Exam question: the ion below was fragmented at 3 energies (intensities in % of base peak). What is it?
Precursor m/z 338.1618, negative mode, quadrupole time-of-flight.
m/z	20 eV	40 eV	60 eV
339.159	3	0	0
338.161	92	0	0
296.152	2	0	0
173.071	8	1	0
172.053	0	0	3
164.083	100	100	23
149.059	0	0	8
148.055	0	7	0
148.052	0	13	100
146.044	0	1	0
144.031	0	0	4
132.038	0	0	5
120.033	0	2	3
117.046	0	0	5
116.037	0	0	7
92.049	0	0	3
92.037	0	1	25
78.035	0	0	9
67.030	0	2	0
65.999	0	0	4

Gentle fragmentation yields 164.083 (C8H10N3O-) as the main ion, while stronger fragmentation makes 148.052 (C7H6N3O-) the main ion.
Adduct: [M-H]-
Fragments: 164.083 C8H10N3O-; 148.052 C7H6N3O-; 92.037 C5H4N2-
Formula: C18H21N5O2
Smiles: c1ccc(C2C(Nc3ccc(C(=O)N(C)C)cn3)CC(=O)N2C)cn1
Name: N,N-dimethyl-6-{[(2S,3R)-1-methyl-5-oxo-2-(pyridin-3-yl)pyrrolidin-3-yl]amino}pyridine-3-carboxamide
